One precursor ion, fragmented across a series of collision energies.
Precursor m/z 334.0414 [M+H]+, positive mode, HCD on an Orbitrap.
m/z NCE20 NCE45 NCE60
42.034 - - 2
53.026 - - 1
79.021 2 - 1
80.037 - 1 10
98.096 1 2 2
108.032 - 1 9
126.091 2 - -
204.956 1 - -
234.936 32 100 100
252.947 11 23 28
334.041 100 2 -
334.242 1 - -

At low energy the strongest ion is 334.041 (C11H17IN3O+), but at high energy 234.936 (C5H4IN2O+) outgrows it.
{"fragments": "234.936 C5H4IN2O+, 80.037 C4H4N2+", "formula": "C11H16IN3O", "smiles": "Cn1cc(I)c(C(=O)N2CCCCCC2)n1"}
